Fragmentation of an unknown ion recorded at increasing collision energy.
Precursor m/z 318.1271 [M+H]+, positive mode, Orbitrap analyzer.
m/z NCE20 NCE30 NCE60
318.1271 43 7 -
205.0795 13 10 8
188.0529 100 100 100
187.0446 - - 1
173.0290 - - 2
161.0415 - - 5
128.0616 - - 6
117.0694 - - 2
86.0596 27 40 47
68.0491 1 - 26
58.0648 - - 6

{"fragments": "205.0795 C11H13N2S+; 188.0529 C11H10NS+; 86.0596 C4H8NO+; 68.0491 C4H6N+", "formula": "C16H19N3O2S", "smiles": "Cc1ncsc1-c1ccc(CNC(=O)C2CC(O)CN2)cc1", "name": "(2S,4R)-4-hydroxy-N-(4-(4-methylthiazol-5-yl)benzyl)pyrrolidine-2-carboxamide"}
